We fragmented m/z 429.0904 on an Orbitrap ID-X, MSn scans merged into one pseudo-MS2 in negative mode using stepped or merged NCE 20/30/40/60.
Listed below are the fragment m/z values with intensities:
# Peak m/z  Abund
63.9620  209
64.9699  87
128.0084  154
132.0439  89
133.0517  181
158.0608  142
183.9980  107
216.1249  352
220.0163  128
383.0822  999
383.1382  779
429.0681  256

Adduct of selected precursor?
[M+HCOO]-
Annotated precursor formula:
C18H22ClN2O6S-
Based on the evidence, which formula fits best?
C17H21ClN2O4S
Substructures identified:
amide; sulfone; benzene ring; aryl chloride
Report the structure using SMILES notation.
CN(C(=O)CNC(=O)C=Cc1cccc(Cl)c1)C1CCS(=O)(=O)CC1
